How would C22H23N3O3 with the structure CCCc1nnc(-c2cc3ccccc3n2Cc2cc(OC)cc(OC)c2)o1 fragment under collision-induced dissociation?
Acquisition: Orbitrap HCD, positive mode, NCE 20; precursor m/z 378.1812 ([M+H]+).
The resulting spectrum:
151.0752:100[C9H11O2+] 240.1129:15[C14H14N3O+] 266.1176:17[C17H16NO2+] 308.1392:4[C18H18N3O2+] 378.1806:74[C22H24N3O3+]
